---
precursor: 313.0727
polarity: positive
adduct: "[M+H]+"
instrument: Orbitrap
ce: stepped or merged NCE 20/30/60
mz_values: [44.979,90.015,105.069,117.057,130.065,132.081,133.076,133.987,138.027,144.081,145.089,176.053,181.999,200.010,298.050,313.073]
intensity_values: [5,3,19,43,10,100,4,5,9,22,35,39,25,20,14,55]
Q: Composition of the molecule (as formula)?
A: C13H11F3N4S
Q: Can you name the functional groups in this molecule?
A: thioether, benzene ring, trifluoromethyl
Q: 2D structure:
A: Cc1cc(C)ccc1C1=Nn2c(nnc2C(F)(F)F)SC1
